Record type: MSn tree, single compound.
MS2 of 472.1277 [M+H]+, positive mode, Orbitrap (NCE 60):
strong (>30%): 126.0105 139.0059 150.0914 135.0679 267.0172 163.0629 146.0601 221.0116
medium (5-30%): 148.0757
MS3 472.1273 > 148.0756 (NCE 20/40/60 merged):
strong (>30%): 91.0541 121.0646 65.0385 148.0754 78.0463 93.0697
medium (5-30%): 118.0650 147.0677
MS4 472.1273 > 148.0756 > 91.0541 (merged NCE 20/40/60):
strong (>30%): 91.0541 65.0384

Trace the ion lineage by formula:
C23H23ClN3O6+ -(C14H13ClN2O5)-> C9H10NO+ -(C2H3NO)-> C7H7+
Anyone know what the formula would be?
C23H22ClN3O6
Which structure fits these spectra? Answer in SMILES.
CCOC(=O)c1nn(-c2ccccc2Cl)c(=O)cc1OCC(=O)Nc1cc(C)ccc1OC
